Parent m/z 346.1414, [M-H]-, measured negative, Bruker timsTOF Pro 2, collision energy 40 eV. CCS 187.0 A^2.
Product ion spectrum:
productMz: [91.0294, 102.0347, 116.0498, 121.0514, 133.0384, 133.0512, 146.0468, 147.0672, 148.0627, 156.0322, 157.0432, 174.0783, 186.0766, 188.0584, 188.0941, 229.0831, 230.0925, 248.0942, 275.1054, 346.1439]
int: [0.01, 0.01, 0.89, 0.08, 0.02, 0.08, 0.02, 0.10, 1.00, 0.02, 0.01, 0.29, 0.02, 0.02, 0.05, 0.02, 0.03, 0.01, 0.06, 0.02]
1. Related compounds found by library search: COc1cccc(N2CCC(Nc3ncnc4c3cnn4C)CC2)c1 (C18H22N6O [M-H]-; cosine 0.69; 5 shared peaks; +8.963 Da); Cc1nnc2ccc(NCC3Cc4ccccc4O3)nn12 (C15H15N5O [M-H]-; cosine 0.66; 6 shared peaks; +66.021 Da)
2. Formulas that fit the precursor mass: C18H17N7O (-2.3 ppm), C15H26NO6P (-3.2 ppm), C11H22N7O4P (+4.6 ppm); 62 CHNOPSFCl formulas within 10 ppm
3. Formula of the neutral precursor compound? C18H17N7O
4. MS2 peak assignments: 275.1054 C15H11N6-; 188.0941 C9H10N5-; 174.0783 C8H8N5-; 148.0627 C6H6N5-; 147.0672 C7H7N4-; 133.0512 C6H5N4-; 121.0514 C5H5N4-; 116.0498 C8H6N-
5. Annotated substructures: lactam; nitrile; benzene ring; pyrazole; pyrimidine
6. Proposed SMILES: Cn1ncc2c(NC3CCN(Cc4ccc(C#N)cc4)C3=O)ncnc21
